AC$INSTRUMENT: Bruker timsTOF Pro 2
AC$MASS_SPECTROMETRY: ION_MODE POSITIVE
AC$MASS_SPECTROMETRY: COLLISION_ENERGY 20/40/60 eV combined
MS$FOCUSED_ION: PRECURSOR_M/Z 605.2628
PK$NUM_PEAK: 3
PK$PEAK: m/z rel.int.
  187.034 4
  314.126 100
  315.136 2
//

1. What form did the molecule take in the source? [2M+Na]+
2. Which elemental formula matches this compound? C18H17N3O
3. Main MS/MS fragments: 314.126 C18H17N3NaO+
